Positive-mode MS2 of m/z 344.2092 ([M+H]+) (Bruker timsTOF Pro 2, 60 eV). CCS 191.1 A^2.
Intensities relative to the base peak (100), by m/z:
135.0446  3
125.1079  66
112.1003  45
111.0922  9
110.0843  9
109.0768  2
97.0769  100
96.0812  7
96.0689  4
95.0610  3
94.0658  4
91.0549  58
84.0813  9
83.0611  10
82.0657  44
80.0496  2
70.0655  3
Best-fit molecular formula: C18H25N5O2. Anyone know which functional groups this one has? amide; tertiary amine; benzene ring; piperazine. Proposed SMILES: Cc1noc(C(C)N2CCN(CC(=O)NCc3ccccc3)CC2)n1.
